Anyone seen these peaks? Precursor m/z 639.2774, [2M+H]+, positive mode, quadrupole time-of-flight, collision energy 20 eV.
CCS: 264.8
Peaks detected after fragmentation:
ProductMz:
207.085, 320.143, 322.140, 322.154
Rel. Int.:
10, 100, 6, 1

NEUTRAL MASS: 319.1354
PRECURSOR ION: C32H43N6O4S2+
FRAGMENTS: 207.085 C12H15OS+
FORMULA: C16H21N3O2S
GROUPS: sulfone; benzene ring
SMILES: C1CCCC(c2ccc(S(=O)(=O)Cc3cnn(C)n3)cc2)C1
